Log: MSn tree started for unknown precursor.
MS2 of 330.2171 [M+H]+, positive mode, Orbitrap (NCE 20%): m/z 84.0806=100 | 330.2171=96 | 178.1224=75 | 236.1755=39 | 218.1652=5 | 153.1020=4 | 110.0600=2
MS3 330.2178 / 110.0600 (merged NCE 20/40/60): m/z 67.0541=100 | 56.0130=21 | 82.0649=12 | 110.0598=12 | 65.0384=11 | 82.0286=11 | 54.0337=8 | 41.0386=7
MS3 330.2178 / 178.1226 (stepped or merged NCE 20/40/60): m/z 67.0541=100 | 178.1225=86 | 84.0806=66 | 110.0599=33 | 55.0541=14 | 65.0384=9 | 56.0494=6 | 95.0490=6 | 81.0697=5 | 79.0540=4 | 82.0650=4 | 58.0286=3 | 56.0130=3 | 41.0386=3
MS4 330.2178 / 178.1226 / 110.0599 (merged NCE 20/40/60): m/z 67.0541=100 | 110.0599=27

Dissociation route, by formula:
C19H28N3O2+, minus C13H20N2O gives C6H8NO+
C19H28N3O2+, minus C8H12N2O gives C11H16NO+, minus C5H8 gives C6H8NO+
1. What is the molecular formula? C19H27N3O2
2. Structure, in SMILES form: CC(C)(C)c1ccc(OCC2CCN(C(=O)C3CC=CC3)C2)nn1
